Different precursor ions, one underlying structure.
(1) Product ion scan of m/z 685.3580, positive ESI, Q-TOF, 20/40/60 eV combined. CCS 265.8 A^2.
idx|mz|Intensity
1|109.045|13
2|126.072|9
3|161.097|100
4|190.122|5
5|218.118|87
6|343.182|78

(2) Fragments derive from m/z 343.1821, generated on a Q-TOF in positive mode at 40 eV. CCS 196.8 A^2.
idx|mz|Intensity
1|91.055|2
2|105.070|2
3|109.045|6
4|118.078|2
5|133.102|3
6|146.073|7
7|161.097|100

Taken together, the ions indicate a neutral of 342.1754 from 685.3580 as [2M+H]+, 342.1748 from 343.1821 as [M+H]+.
- what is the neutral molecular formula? C20H23FN2O2
- Give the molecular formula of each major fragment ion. from the [2M+H]+ precursor, 343.182 C20H24FN2O2+; 218.118 C13H16NO2+; 190.122 C12H16NO+; 109.045 C7H6F+
- In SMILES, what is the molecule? CC(C)(C)c1ccc(C(=O)NCC(=O)NCc2ccc(F)cc2)cc1
- What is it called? 2-[(4-tert-butylphenyl)formamido]-N-[(4-fluorophenyl)methyl]acetamide
